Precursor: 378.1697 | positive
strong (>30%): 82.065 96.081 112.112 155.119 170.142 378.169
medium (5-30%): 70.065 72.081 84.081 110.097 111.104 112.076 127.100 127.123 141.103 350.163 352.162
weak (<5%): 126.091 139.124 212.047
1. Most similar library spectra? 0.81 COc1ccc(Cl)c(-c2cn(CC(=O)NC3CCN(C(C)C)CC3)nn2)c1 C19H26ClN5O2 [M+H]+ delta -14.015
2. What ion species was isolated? [M+H]+
3. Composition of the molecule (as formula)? C18H24ClN5O2
4. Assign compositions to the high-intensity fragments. 155.119 C8H15N2O+; 112.112 C7H14N+; 112.076 C6H10NO+; 96.081 C6H10N+; 82.065 C5H8N+
5. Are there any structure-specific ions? 84.081 = tetrahydropyridinium (piperidine type)
6. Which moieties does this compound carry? amide, methoxy, tertiary amine, benzene ring, piperidine, aryl chloride
7. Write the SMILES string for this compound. CCN1CCC(NC(=O)Cn2cc(-c3ccc(Cl)c(OC)c3)nn2)CC1
8. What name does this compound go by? 2-[4-(4-chloro-3-methoxyphenyl)-1H-1,2,3-triazol-1-yl]-N-(1-ethylpiperidin-4-yl)acetamide
9. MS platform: Bruker timsTOF Pro 2
10. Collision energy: stepped 20/40/60 eV
11. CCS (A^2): 201.5
